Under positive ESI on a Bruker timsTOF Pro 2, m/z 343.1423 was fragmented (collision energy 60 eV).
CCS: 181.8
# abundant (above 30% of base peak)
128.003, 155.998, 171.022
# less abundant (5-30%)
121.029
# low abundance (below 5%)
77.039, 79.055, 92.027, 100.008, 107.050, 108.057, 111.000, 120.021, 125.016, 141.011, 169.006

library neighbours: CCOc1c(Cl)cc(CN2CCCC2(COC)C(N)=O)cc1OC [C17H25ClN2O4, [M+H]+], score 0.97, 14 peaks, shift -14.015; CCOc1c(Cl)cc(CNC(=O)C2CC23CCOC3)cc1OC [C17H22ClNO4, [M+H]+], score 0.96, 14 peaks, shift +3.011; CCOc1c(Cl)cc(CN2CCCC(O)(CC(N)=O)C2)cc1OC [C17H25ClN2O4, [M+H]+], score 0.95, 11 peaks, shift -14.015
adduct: [M+H]+
candidate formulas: C16H23ClN2O4 (+1.1 ppm), C14H19FN4O5 (+3.1 ppm), C17H26O3S2 (+7.9 ppm), C17H21F3N2S (-8.0 ppm), C13H27ClN2O4S (-8.7 ppm); 63 CHNOPSFCl formulas within 10 ppm
formula: C16H23ClN2O4
smiles: CCOc1c(Cl)cc(CN2CCOC(C)C2C(N)=O)cc1OC
name: (2R,3S)-4-[(3-chloro-4-ethoxy-5-methoxyphenyl)methyl]-2-methylmorpholine-3-carboxamide
